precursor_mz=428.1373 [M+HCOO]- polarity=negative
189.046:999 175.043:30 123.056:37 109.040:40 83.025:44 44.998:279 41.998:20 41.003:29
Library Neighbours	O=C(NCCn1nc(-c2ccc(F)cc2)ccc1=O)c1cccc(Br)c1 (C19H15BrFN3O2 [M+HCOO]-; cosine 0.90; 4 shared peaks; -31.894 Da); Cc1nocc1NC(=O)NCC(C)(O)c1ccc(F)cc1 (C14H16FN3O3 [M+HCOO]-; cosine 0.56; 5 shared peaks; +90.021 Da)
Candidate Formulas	C19H18FN5O3 (-0.7 ppm), C15H27Cl2F4NO (-3.9 ppm), C17H18ClN9 (+4.5 ppm); 49 CHNOPSFCl formulas within 5 ppm
Formula	C19H18FN5O3
Fragments	123.056 C6H7N2O-, 109.040 C5H5N2O-
Diagnostic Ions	41.998 = cyanate
Rdbe	13
Smiles	Cc1cc(=O)n(CC(=O)NCCn2nc(-c3ccc(F)cc3)ccc2=O)cn1
Instrument	Orbitrap ID-X
Collision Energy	NCE 60
